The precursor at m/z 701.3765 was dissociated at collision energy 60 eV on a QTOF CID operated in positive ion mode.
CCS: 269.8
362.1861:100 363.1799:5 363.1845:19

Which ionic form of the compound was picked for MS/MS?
[2M+Na]+
What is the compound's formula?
C20H25N3O2
